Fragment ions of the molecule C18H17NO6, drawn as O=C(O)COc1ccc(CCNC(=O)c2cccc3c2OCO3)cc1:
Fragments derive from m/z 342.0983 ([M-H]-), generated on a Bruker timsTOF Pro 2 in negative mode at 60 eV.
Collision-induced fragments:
152.0355 19 C7H6NO3-
148.0403 6 C8H6NO2-
134.0241 30 C7H4NO2-
132.0464 7 C8H6NO-
121.0665 6 C8H9O-
121.0305 8 C7H5O2-
118.0301 9 C7H4NO-
109.0294 40 C6H5O2-
108.0213 17 C6H4O2-
93.0343 41 C6H5O-
91.0195 100 C6H3O-
90.0369 5 C6H4N-
